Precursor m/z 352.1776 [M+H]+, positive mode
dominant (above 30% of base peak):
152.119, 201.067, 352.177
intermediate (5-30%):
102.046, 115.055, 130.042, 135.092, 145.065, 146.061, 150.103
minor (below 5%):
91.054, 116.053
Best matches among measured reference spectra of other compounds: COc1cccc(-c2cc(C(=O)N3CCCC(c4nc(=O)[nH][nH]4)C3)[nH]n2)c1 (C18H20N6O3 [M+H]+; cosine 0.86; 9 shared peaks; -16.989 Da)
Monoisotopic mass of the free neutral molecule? 351.1695
Top-ranked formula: C19H21N5O2
Predicted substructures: amide, methoxy, benzene ring, piperidine, imidazole, pyrazole
Annotated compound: 4-(1H-imidazol-2-yl)-1-[3-(3-methoxyphenyl)-1H-pyrazole-5-carbonyl]piperidine
Please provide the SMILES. COc1cccc(-c2cc(C(=O)N3CCC(c4ncc[nH]4)CC3)[nH]n2)c1
Which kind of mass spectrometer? Bruker timsTOF Pro 2
Which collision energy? stepped 20/40/60 eV
CCS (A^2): 190.4
